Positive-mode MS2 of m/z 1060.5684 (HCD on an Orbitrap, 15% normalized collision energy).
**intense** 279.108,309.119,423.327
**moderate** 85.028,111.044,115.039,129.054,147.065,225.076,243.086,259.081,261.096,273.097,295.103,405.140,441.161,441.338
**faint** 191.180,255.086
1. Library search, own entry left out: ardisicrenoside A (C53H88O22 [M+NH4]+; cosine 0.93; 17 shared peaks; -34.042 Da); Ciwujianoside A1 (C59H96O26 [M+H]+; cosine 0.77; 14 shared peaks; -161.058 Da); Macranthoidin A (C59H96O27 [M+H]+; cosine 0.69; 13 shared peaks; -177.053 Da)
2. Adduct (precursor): [M+NH4]+
3. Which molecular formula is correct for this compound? C52H82O21
4. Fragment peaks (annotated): 441.161 C17H29O13+; 405.140 C17H25O11+; 309.119 C12H21O9+; 147.065 C6H11O4+; 129.054 C6H9O3+; 115.039 C5H7O3+; 111.044 C6H7O2+; 85.028 C4H5O2+
5. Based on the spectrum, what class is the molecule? Lipids and lipid-like molecules > Prenol lipids > Terpene glycosides
6. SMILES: C=C1CCC2(C(=O)OC3OC(CO)C(O)C(O)C3O)CCC3(C)C(=CCC4C5(C)CCC(OC6OC(CO)C(OC7OC(C)C(O)C(O)C7O)C(OC7OCC(O)C(O)C7O)C6O)C(C)(C)C5CCC43C)C2C1
